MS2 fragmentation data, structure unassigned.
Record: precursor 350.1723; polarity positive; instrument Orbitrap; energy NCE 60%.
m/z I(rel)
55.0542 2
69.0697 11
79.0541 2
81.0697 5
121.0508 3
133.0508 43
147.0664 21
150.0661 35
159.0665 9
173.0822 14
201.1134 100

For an [M+H]+ ion, the uncharged species has mass 350.1723 - 1.0073 = 349.1650 Da.
Formula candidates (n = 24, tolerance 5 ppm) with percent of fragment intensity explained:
C18H19N7O -0.2 ppm, 100%
C10H23N9O3S +1.6 ppm, 65%
C15H20FN7O2 -3.5 ppm, 100%
C16H24N5O2P -5.0 ppm, 100%
Coverage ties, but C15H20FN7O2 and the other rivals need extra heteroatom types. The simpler C18H19N7O is right (-0.2 ppm; RDBE 13).
Key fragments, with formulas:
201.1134 C11H13N4+, loss of C7H7N3O
173.0822 C9H9N4+, loss of C9H11N3O
150.0661 C7H8N3O+, loss of C11H12N4
147.0664 C7H7N4+, loss of C11H13N3O
133.0508 C6H5N4+, loss of C12H15N3O
Matched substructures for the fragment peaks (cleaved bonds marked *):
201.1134 *CC1CCN(c2nccc(C#N)n2)CC1
173.0822 *CCN(CC*)c1nccc(C#N)n1
150.0661 *Oc1ccc2nc(C)cn2n1
The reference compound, Cc1cn2nc(OCC3CCN(c4nccc(C#N)n4)CC3)ccc2n1, has the formula C18H19N7O.
